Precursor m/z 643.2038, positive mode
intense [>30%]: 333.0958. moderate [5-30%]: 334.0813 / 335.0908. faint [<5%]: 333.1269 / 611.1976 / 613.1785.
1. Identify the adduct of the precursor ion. [2M+Na]+
2. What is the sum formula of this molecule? C11H17F3N4OS
3. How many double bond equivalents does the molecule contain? 4
4. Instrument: Bruker timsTOF Pro 2
5. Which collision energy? 20 eV
